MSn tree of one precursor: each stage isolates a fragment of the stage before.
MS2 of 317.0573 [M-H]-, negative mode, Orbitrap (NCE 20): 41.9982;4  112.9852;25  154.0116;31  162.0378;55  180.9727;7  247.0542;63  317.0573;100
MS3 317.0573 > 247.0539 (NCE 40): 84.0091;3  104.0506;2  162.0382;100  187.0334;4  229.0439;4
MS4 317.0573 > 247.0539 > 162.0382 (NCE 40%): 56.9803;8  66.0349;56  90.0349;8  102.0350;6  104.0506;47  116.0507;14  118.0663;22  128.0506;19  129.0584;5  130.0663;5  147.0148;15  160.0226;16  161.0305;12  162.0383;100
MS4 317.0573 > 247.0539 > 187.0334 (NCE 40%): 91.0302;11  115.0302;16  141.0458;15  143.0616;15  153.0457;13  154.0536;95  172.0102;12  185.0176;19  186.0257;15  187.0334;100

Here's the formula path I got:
C13H12F3N2O2S- -(CHF3)-> C12H11N2O2S- -(C3H3NO2)-> C9H8NS-
C13H12F3N2O2S- -(CHF3)-> C12H11N2O2S- -(C2H4O2)-> C10H7N2S-
1. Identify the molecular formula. C13H13F3N2O2S
2. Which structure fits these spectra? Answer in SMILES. Cc1ccc(-c2c[nH]cc2C(=O)NCC(O)C(F)(F)F)s1
